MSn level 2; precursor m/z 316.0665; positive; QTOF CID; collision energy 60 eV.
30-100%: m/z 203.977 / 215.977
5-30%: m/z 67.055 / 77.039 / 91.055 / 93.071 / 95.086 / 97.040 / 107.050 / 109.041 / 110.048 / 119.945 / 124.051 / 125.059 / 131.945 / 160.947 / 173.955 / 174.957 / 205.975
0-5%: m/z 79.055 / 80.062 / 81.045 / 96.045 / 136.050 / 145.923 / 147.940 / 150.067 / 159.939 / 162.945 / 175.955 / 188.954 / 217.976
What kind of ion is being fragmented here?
[M+H]+
Give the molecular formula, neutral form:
C12H18BrN3O2
Inferred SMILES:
Cn1ncc(NCC2(O)CCCCC2)c(Br)c1=O
